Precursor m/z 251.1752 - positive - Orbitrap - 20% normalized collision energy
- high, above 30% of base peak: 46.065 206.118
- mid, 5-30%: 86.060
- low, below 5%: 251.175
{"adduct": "[M+H]+", "formula": "C14H22N2O2", "precursor_ion": "C14H23N2O2+", "fragments": "206.118 C12H16NO2+, 86.060 C4H8NO+, 46.065 C2H8N+", "class": "Phenoxy compounds", "smiles": "CCN(C)C(=O)Oc1cccc(C(C)N(C)C)c1", "name": "rivastigmine"}
